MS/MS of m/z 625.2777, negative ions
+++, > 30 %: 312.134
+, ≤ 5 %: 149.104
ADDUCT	[2M-H]-
FORMULA	C17H19N3O3
FRAGMENTS	312.134 C17H18N3O3-
INSTRUMENT	Bruker timsTOF Pro 2
COLLISION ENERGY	20/40/60 eV combined
CCS	239.6
